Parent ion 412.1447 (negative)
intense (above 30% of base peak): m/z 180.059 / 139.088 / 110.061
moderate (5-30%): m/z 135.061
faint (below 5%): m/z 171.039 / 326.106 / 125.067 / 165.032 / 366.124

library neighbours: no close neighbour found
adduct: [M+HCOO]-
formula: C18H23ClFN3O2
fragments: 180.059 C10H11ClN-; 139.088 C7H11N2O-; 110.061 C6H8NO-
groups: amide; urea; benzene ring; aryl fluoride; aryl chloride
smiles: CC(C)(CNC(=O)N1CC(NC(=O)C2CC2)C1)c1cccc(Cl)c1F
instrument: Bruker timsTOF Pro 2
collision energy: 40 eV
ccs: 199.7
